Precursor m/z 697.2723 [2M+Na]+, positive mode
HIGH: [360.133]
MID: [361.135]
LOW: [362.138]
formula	C19H19N3O3
instrument	Bruker timsTOF Pro 2
collision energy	20 eV
ccs	248.6
